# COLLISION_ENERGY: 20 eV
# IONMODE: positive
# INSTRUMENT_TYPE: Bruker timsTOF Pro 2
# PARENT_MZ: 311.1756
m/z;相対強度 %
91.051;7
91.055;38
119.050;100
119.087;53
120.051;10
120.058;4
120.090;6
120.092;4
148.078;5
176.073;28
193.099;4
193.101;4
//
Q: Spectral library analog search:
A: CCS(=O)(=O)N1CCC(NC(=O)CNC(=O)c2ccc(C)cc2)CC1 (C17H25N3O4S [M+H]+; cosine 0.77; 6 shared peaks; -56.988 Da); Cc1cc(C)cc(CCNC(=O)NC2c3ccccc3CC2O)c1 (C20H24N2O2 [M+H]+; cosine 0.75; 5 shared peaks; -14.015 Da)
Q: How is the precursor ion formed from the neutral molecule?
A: [M+H]+
Q: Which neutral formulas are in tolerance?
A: C19H22N2O2 (+0.6 ppm), C14H25F3N2S (-2.4 ppm), C9H23FN8OS (-5.3 ppm), C11H27ClN6S (-7.5 ppm), C12H27N2O5P (+8.3 ppm); 27 CHNOPSFCl formulas within 10 ppm
Q: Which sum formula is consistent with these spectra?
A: C19H22N2O2
Q: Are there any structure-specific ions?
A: 91.055 = benzyl/tropylium
Q: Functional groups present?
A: amide, benzene ring
Q: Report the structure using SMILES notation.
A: CCC(NC(=O)CNC(=O)c1ccccc1C)c1ccccc1
